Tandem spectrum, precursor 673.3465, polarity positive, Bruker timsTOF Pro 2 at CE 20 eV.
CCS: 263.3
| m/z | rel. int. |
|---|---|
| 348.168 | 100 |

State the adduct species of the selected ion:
[2M+Na]+
What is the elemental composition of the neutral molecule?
C19H23N3O2
Give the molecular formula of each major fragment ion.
348.168 C19H23N3NaO2+
